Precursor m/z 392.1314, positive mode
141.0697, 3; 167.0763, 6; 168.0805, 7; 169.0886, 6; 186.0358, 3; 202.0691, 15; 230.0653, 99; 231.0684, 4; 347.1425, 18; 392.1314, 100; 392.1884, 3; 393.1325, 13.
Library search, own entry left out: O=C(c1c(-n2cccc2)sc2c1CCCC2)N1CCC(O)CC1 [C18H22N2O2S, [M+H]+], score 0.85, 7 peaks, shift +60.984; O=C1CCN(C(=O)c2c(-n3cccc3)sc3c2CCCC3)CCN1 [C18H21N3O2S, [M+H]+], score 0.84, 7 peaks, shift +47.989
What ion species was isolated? [M+Na]+
Possible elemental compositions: C18H22ClF2N3O (+0.6 ppm), C16H18F3N5O2 (+2.5 ppm), C8H23ClF3N9S (-4.3 ppm); 79 CHNOPSFCl formulas within 10 ppm
Anyone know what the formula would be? C16H18F3N5O2
Write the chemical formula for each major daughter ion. 230.0653 C8H9N5NaO2+, 202.0691 C7H9N5NaO+
Structure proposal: O=C(Cn1nnn(-c2ccccc2)c1=O)NC1CCC(C(F)(F)F)CC1
Which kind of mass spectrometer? Bruker timsTOF Pro 2
Energy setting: stepped 20/40/60 eV
Collision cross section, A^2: 197.3
